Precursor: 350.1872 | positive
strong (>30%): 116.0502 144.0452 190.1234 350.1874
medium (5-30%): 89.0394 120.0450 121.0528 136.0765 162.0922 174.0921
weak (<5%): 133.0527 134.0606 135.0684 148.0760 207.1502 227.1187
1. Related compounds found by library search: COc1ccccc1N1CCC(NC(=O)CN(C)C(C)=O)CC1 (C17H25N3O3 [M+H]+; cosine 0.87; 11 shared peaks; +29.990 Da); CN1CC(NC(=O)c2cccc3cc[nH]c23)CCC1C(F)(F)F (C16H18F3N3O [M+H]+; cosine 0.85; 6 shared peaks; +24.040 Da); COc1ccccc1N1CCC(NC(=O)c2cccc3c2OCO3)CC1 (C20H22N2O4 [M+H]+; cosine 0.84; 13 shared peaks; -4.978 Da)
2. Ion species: [M+H]+
3. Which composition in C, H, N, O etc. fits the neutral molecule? C21H23N3O2
4. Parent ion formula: C21H24N3O2+
5. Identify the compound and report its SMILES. COc1ccccc1N1CCC(NC(=O)c2cccc3cc[nH]c23)CC1
6. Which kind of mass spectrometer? Bruker timsTOF Pro 2
7. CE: stepped 20/40/60 eV
8. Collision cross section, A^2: 185.2
